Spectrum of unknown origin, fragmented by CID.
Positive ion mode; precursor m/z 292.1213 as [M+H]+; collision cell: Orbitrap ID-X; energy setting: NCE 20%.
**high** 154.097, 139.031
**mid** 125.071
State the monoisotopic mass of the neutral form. 291.1138. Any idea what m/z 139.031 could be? C8H8Cl+. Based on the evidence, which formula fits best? C15H18ClN3O. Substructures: tertiary amine, benzene ring, pyrazole, aryl chloride. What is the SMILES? c1(C(C)N2CCc3c(n(C)[nH]c3=O)C2)ccc(Cl)cc1.
